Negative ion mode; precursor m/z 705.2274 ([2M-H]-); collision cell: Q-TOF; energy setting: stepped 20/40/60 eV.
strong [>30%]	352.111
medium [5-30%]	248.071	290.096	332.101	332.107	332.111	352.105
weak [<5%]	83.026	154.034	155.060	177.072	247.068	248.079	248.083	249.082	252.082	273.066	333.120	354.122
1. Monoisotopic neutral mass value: 353.1176
2. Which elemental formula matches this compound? C19H16FN3O3
3. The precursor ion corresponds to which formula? C38H31F2N6O6-
4. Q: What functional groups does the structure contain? amide; phenol; benzene ring; aryl fluoride
5. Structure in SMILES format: Cc1nnc(C2Cc3ccccc3CN2C(=O)c2c(O)cccc2F)o1
